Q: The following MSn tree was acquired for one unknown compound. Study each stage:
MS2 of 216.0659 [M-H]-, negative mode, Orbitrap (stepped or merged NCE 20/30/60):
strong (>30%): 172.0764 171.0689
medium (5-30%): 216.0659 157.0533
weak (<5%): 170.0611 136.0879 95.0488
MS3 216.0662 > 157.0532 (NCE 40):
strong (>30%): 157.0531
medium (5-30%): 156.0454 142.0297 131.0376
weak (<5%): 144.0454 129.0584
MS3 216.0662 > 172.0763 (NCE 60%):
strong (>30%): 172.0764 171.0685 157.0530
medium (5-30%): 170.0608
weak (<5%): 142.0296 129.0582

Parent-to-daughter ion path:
C12H10NO3- -(C2H3O2)-> C10H7NO-
C12H10NO3- -(CO2)-> C11H10NO-
1. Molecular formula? C12H11NO3
2. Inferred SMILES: c1[nH]c2c(C)cc(C)cc2c(=O)c1C(=O)O
